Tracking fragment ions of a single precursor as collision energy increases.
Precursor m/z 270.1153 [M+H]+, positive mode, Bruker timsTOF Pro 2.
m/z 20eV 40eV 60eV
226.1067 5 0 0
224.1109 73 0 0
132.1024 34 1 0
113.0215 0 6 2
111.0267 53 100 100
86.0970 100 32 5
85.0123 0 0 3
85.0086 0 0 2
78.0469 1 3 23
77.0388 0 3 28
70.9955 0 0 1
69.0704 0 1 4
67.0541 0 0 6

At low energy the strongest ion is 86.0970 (C5H12N+), but at high energy 111.0267 (C6H7S+) outgrows it.
Q: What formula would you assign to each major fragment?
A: 224.1109 C12H18NOS+, 132.1024 C6H14NO2+, 111.0267 C6H7S+, 86.0970 C5H12N+, 78.0469 C6H6+, 77.0388 C6H5+
Q: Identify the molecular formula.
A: C13H19NO3S
Q: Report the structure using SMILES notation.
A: CCC(C)C(NC(=O)Cc1ccc(C)s1)C(=O)O
